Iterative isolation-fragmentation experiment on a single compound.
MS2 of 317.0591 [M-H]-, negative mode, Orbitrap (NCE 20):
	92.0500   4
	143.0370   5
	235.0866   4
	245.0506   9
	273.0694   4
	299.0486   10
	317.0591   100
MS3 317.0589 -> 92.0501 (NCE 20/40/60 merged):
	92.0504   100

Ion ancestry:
C15H13N2O4S- -(C9H7NO4S)-> C6H6N-
- Predicted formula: C15H14N2O4S
- Chemical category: Phenylpropanoids and polyketides / Cinnamic acids and derivatives
- Structure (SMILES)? S(=O)(=O)(Nc1ccccc1)c1cccc(C=CC(=O)NO)c1
- Identify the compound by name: Belinostat
